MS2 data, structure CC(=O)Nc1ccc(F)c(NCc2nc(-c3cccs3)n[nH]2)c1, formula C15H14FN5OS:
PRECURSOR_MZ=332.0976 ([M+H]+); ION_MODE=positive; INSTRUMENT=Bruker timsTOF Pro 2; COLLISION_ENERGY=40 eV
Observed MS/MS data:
tall, > 30 %: [164.0285 110.0065 152.0282 127.0670 169.0778]
medium, 5–30 %: [109.0109 181.0778 139.0670 126.0592 107.0608 136.0219]
short, ≤ 5 %: [128.0509 290.0870 270.0826 151.0681 125.0170]
Ion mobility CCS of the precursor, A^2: 170.9
